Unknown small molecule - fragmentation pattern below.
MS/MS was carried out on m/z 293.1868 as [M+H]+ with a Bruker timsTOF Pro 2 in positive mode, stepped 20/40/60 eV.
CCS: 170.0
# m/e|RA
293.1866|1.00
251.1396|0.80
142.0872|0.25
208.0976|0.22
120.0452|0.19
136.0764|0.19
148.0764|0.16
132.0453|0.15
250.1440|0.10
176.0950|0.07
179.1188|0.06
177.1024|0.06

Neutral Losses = C3H6 (propene) to 251.1396
Formula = C16H24N2O3
Smiles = COCC(=O)N1CCN(c2ccccc2OC(C)C)CC1
